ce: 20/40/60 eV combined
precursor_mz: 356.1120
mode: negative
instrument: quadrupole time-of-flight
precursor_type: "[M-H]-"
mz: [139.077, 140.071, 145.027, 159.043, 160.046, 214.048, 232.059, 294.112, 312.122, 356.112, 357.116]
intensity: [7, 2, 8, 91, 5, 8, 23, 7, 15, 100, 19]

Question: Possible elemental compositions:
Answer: C13H28NO4PS2 (-1.3 ppm), C17H18F3NO4 (+1.4 ppm), C19H19NO6 (-5.5 ppm); 75 CHNOPSFCl formulas within 10 ppm
Question: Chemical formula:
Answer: C17H18F3NO4
Question: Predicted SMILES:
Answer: O=C(O)CN(Cc1ccc(C(F)(F)F)cc1)C(=O)C1CC2CCC1O2
